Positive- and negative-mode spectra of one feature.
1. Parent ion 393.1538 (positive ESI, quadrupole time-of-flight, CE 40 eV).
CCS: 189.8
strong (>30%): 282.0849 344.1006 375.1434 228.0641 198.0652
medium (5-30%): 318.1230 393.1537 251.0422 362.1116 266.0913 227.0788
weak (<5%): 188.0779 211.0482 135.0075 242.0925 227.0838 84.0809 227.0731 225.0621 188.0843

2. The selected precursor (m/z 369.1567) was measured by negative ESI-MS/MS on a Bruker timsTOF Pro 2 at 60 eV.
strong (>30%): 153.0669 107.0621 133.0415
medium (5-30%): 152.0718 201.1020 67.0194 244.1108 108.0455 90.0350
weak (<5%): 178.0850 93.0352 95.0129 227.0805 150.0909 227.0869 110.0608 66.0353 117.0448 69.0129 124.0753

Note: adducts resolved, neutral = 370.1646 from 393.1538 as [M+Na]+; 370.1640 from 369.1567 as [M-H]-.
Question: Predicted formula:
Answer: C19H22N4O4
Question: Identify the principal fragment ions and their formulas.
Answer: from the [M-H]- precursor, 153.0669 C7H9N2O2-, 152.0718 C8H10NO2-, 133.0415 C7H5N2O-, 107.0621 C6H7N2-, 67.0194 C4H3O-
Question: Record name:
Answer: 1-(furan-2-carbonyl)-N-{3-[(methylcarbamoyl)amino]phenyl}piperidine-2-carboxamide
Question: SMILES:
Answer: CNC(=O)Nc1cccc(NC(=O)C2CCCCN2C(=O)c2ccco2)c1
